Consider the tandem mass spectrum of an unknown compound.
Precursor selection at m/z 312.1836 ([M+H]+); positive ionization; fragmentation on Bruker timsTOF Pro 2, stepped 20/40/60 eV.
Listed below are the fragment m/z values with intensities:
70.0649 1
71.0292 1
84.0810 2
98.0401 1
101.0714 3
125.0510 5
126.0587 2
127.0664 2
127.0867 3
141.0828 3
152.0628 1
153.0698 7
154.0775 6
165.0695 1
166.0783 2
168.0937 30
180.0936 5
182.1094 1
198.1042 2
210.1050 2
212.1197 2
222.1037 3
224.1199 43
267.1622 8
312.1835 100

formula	C14H22FN5O2
smiles	CCc1ncnc(N2CCOC(CN(C)CC(N)=O)C2)c1F
name	2-({[4-(6-ethyl-5-fluoropyrimidin-4-yl)morpholin-2-yl]methyl}(methyl)amino)acetamide
